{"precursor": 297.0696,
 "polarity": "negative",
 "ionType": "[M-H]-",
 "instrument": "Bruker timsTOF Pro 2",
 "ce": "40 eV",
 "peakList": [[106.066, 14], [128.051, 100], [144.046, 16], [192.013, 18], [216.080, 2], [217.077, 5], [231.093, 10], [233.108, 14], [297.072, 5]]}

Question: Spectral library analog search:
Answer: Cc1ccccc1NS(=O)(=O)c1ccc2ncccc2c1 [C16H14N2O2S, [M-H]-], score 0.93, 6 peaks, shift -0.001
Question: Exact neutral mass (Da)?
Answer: 298.0776
Question: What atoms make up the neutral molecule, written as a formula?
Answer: C16H14N2O2S
Question: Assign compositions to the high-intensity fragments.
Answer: 192.013 C9H6NO2S-; 128.051 C9H6N-; 106.066 C7H8N-
Question: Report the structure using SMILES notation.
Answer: Cc1ccccc1NS(=O)(=O)c1cccc2ncccc12
